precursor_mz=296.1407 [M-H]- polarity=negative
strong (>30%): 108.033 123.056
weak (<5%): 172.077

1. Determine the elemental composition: C17H19N3O2
2. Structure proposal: COc1ncccc1NC(=O)NC(c1ccccc1)C1CC1
3. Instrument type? Bruker timsTOF Pro 2
4. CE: 20/40/60 eV combined
5. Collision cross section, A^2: 177.4
